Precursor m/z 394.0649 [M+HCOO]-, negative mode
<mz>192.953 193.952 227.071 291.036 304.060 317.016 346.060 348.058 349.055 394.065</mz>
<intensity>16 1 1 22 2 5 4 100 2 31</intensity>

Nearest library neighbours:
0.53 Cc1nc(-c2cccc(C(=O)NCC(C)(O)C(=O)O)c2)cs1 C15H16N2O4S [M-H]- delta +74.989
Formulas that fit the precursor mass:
C12H14F6NO2P (+0.2 ppm), C13H17ClFN3O3S (+1.1 ppm), C16H13ClF5N (+2.9 ppm), C13H17ClF5NS (-6.7 ppm); 105 CHNOPSFCl formulas within 10 ppm
What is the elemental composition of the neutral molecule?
C13H17ClFN3O3S
Interpreted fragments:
348.058 C13H16ClFN3O3S-; 317.016 C12H11ClFN2O3S-; 192.953 C6H3ClFO2S-
Report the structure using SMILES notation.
CNC(=O)NC1CCCN(S(=O)(=O)c2ccc(F)c(Cl)c2)C1
MS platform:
Bruker timsTOF Pro 2
Which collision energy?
20 eV
CCS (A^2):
177.9
